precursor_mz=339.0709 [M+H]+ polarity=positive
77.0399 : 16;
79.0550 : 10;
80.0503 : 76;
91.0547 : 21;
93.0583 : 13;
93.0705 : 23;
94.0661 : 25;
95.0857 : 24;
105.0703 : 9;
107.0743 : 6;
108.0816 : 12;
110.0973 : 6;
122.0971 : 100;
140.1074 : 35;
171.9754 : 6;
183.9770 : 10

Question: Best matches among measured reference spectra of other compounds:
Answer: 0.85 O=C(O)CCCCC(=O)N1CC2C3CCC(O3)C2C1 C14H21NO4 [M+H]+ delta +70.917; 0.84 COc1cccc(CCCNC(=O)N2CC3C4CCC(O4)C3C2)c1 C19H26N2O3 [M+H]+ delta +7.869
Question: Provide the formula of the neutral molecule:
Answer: C15H19BrN2O2
Question: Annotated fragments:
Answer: 140.1074 C8H14NO+, 122.0971 C8H12N+, 80.0503 C5H6N+
Question: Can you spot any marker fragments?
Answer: 77.0399 = phenyl
Question: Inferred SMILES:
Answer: O=C(CN1CC(O)CC1C1CC1)Nc1ccc(Br)cc1
Question: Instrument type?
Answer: Bruker timsTOF Pro 2
Question: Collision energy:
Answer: 40 eV
Question: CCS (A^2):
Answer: 174.1
